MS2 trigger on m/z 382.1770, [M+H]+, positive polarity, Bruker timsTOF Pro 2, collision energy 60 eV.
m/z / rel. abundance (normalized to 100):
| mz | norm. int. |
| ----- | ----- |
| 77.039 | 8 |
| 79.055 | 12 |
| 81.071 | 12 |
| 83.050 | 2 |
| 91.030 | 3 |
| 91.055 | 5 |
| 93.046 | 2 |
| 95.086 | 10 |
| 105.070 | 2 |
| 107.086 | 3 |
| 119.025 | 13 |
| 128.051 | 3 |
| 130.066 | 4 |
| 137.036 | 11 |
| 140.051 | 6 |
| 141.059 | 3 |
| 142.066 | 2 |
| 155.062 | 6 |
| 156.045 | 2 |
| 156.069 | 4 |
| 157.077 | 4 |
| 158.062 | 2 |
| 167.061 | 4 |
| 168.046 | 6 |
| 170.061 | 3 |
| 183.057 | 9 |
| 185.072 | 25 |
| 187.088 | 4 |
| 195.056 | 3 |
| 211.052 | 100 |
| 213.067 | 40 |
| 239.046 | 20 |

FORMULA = C21H23N3O4
SMILES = c1cc(Oc2cccc(C(N)=O)c2)ncc1NC(=O)C1(C2CC2)CCOCC1
